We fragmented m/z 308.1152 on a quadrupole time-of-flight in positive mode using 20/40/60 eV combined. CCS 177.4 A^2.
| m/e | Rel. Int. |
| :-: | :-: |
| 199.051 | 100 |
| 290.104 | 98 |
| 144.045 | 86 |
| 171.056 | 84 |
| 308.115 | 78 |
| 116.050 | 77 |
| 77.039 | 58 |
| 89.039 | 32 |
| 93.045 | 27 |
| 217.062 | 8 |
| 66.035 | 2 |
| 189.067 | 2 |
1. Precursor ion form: [M+H]+
2. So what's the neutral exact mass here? 307.1069
3. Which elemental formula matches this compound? C16H13N5O2
4. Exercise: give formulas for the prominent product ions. 290.104 C16H12N5O+; 199.051 C11H7N2O2+; 171.056 C10H7N2O+
5. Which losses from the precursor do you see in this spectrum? H2O (water) to 290.104
6. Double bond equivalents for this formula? 13
7. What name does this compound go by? 5-phenoxy-N-[(pyrazin-2-yl)methyl]pyrazine-2-carboxamide
8. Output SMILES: O=C(NCc1cnccn1)c1cnc(Oc2ccccc2)cn1
